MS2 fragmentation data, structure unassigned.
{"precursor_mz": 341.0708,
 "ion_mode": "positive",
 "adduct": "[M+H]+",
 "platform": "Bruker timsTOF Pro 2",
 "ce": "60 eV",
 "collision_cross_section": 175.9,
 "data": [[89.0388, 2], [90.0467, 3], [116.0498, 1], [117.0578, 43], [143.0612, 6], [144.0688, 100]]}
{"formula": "C16H12N4O3S", "name": "3-methyl-N-(quinolin-8-yl)-[1,2]oxazolo[5,4-b]pyridine-5-sulfonamide", "smiles": "Cc1noc2ncc(S(=O)(=O)Nc3cccc4cccnc34)cc12"}
